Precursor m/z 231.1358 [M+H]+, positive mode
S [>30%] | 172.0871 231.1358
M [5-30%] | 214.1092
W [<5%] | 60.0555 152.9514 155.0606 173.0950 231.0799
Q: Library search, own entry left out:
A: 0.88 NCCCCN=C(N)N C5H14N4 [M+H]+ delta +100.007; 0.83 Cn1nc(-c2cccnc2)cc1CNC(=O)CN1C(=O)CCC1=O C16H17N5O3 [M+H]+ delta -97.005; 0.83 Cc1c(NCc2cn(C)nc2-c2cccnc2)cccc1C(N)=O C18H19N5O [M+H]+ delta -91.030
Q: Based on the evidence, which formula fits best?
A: C11H14N6
Q: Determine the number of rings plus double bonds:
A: 8
Q: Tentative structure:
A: N=C(N)c1cccc2c1CCC2=NN=C(N)N
Q: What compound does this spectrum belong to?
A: Sardomozide
Q: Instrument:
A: Orbitrap ID-X
Q: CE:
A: NCE 15
